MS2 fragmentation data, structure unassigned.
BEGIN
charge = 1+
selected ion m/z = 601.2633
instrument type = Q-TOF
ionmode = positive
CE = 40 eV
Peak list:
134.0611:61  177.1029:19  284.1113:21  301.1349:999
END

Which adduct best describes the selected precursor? [2M+H]+. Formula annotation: C17H17FN2O2. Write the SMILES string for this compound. NC(=O)c1cccc(CN2CCOc3cccc(F)c3C2)c1. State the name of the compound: 3-[(6-fluoro-2,3,4,5-tetrahydro-1,4-benzoxazepin-4-yl)methyl]benzamide.
